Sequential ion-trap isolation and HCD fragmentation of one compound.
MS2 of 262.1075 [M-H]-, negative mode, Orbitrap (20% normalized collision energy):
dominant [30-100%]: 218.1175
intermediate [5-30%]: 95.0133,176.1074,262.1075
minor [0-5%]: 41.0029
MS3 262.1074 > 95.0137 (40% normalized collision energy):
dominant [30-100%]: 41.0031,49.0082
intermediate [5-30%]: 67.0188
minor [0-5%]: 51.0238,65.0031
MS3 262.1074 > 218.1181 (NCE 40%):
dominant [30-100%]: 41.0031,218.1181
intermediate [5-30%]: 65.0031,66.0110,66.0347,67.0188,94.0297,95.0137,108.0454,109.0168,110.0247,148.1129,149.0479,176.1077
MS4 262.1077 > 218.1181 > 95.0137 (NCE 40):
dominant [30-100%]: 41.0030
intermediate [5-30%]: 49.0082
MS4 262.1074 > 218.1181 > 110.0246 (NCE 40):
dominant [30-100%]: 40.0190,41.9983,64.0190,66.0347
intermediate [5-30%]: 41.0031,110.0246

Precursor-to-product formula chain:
C14H16NO4- -(C9H13NO2)-> C5H3O2-
C14H16NO4- -(CO2)-> C13H16NO2- -(C8H13N)-> C5H3O2-
C14H16NO4- -(CO2)-> C13H16NO2- -(C8H12)-> C5H4NO2-
Top-ranked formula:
C14H17NO4
Putative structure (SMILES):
O=C(O)c1ccc(C(=O)N2CC3CCCCC3C2)o1
